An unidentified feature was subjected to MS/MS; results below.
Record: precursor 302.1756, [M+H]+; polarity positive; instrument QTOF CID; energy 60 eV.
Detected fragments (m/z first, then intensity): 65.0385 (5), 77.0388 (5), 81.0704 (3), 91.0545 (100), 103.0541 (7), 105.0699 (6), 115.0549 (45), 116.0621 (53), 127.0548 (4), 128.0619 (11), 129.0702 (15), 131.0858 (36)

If [M+H]+ is correct, the neutral compound is 302.1756 - 1.0073 = 301.1683 Da.
10 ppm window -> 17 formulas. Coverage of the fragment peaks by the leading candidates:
C18H23NO3 +1.8 ppm, 100%
C12H24N5O2P +5.2 ppm, 78%
C16H20FN5 -6.5 ppm, 100%
No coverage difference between C18H23NO3 and C16H20FN5 was observed; formula = C18H23NO3 (+1.8 ppm, RDBE 8).
Breaking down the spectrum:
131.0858 C10H11+, loss of C8H13NO3
129.0702 C10H9+, loss of C8H15NO3
116.0621 C9H8+, loss of C9H16NO3
115.0549 C9H7+, loss of C9H17NO3
91.0545 C7H7+, loss of C11H17NO3; benzyl/tropylium
Fragmentation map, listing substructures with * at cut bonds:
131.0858 *Cc1ccc(C2CC2)cc1
129.0702 *Cc1ccc(C2CC2)cc1
116.0621 *c1ccc(C2CC2)cc1
115.0549 *c1ccc(C2CC2)cc1
In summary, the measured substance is C1(C(=O)O)CCCC(C(=O)NCc2ccc(C3CC3)cc2)C1, of composition C18H23NO3.
